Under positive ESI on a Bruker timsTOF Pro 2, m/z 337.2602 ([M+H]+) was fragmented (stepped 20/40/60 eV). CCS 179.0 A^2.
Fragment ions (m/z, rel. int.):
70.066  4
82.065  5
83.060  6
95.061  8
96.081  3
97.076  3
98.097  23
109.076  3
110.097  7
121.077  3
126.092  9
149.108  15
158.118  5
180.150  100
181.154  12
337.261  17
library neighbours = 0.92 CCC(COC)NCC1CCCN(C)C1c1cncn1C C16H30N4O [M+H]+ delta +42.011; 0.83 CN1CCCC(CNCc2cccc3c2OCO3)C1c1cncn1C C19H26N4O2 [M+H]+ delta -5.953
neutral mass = 336.2525
formula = C18H32N4O2
fragments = 180.150 C10H18N3+; 149.108 C9H13N2+; 98.097 C6H12N+
rdbe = 5
smiles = COC1(CNCC2CCCN(C)C2c2cncn2C)CCOCC1
